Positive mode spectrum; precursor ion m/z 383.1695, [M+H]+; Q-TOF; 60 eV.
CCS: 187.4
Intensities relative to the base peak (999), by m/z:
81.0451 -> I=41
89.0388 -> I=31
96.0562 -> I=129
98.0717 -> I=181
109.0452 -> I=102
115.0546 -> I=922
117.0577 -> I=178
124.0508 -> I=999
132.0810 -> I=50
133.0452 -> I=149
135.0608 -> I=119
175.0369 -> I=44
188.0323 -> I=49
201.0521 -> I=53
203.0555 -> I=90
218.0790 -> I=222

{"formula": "C18H21F3N4O2", "smiles": "Cc1cc(NC(=O)NC2(c3cccc(OC(F)(F)F)c3)CC2)nn1C(C)C"}
